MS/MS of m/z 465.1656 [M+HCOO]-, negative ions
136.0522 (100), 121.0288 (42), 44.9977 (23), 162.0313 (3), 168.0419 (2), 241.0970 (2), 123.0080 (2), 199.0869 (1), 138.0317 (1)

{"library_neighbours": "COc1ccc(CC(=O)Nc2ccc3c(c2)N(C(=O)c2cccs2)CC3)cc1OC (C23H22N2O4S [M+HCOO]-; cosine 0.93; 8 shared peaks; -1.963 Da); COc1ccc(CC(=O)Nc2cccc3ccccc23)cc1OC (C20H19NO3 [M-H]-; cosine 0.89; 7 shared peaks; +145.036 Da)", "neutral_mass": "420.1685", "candidate_formulas": "C17H29FN4O3S2 (+2.1 ppm), C24H24N2O5 (-2.7 ppm), C26H26FO2P (+4.6 ppm); 89 CHNOPSFCl formulas within 5 ppm", "formula": "C24H24N2O5", "precursor_ion": "C25H25N2O7-", "groups": "amide, methoxy, benzene ring, furan", "smiles": "COc1ccc(CC(=O)Nc2ccc3c(c2)CN(C(=O)c2ccco2)CC3)cc1OC", "instrument": "Orbitrap ID-X", "collision_energy": "NCE 60%"}
